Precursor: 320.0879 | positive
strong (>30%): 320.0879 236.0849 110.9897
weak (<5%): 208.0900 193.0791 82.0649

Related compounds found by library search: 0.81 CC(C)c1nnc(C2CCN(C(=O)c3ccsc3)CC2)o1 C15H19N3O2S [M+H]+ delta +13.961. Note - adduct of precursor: [M+H]+. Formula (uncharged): C15H17N3OS2. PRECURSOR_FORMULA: C15H18N3OS2+. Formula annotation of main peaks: 236.0849 C11H14N3OS+; 208.0900 C10H14N3S+; 110.9897 C5H3OS+. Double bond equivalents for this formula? 9. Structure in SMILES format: O=C(c1cccs1)N1CCC(c2nnc(C3CC3)s2)CC1. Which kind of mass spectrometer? Orbitrap ID-X. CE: 20% (normalized).
